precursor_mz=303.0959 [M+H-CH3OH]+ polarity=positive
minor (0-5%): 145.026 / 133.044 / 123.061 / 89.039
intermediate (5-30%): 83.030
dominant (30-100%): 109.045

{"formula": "C17H19FN2O2S", "fragments": "109.045 C7H6F+", "diagnostic_ions": "109.045 = fluorobenzyl", "groups": "amide; methoxy; benzene ring; thiazole; aryl fluoride", "smiles": "COCc1csc(NC(=O)C2(c3ccc(F)cc3)CCCC2)n1", "instrument": "Bruker timsTOF Pro 2", "collision_energy": "60 eV", "ccs": "168.9"}
